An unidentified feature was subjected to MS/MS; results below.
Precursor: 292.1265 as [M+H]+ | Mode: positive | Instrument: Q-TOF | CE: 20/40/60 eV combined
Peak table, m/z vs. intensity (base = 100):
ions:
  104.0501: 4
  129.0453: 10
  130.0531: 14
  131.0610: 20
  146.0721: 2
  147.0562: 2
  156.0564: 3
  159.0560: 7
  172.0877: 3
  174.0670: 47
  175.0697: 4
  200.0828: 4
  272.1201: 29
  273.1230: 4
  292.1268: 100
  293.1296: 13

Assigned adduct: [M+H]+. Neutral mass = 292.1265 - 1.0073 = 291.1192 Da.
24 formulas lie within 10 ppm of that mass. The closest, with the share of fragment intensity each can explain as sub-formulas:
C10H13N9O2 0.0 ppm, 70%
C15H15F2N3O +3.1 ppm, 88%
C8H18N7O3P -5.7 ppm, 41%
C18H14FN3 +7.0 ppm, 52%
C14H17N3O4 -9.2 ppm, 71%
Second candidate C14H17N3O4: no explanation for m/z 272.1201. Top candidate C15H15F2N3O: C15H15FN3O+.
Of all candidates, C15H15F2N3O explains the product ions best (+3.1 ppm, RDBE 9).
Which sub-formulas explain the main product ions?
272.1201 C15H15FN3O+, loss of hydrogen fluoride (FH)
200.0828 C11H10N3O+, loss of C4H6F2
174.0670 C9H8N3O+, loss of C6H8F2
159.0560 C9H7N2O+, loss of C6H9F2N
Verdict: N-(4,4-difluorocyclohexyl)-1,7-naphthyridine-3-carboxamide, formula C15H15F2N3O, SMILES C(=O)(NC1CCC(F)(F)CC1)c1cnc2cnccc2c1.
